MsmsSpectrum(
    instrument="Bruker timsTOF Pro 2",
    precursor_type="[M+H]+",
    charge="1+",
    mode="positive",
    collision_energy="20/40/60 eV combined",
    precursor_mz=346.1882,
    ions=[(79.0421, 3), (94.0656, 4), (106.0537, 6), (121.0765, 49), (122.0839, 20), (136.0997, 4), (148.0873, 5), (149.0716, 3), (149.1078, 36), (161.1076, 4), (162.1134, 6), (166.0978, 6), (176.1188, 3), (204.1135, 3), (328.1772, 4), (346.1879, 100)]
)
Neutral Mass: 345.1801
Precursor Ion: C17H24N5O3+
Fragments: 149.1078 C9H13N2+, 122.0839 C7H10N2+, 121.0765 C7H9N2+
Formula: C17H23N5O3
Rdbe: 9
Groups: amide, aniline nitrogen, pyridine, pyrazole
Smiles: C1OCC(Oc2cnn(CC)c2)C1NC(=O)c1cc(N(C)C)ccn1
